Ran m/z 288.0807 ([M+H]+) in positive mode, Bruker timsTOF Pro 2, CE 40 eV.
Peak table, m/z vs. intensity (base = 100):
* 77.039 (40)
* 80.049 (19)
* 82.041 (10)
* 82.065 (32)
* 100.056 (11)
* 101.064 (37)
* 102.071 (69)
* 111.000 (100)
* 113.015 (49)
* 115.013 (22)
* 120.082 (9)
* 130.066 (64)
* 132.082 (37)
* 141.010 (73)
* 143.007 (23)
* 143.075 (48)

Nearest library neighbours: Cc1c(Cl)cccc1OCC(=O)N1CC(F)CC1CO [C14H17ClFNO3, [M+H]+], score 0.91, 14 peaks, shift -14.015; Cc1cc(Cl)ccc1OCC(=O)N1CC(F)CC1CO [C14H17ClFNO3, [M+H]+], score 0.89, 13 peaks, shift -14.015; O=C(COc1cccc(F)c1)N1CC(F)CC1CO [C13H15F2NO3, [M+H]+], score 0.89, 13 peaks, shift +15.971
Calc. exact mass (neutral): 287.0724
Formula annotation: C13H15ClFNO3
MS2 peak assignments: 141.010 C7H6ClO+, 111.000 C6H4Cl+, 102.071 C5H9FN+
Structural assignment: O=C(COc1ccc(Cl)cc1)N1CC(F)CC1CO
